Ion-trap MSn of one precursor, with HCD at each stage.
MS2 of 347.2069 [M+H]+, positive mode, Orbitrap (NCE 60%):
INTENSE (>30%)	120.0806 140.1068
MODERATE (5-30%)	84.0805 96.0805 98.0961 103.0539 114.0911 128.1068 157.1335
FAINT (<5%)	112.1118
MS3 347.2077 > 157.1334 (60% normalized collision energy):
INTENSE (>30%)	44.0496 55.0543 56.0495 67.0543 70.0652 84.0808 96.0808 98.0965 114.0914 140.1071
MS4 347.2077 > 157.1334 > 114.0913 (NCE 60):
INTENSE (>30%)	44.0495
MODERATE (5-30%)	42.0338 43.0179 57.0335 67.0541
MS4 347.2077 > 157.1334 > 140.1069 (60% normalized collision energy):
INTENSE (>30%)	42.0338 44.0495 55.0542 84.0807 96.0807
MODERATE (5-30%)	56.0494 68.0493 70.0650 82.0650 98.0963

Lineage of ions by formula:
C18H27N4O3+ -(C10H10N2O2)-> C8H17N2O+ -(C2H5N)-> C6H12NO+
C18H27N4O3+ -(C10H10N2O2)-> C8H17N2O+ -(H3N)-> C8H14NO+
FORMULA: C18H26N4O3
SMILES: NC(=O)NC(Cc1ccccc1)C(=O)NCC1CN2CCCC2CO1
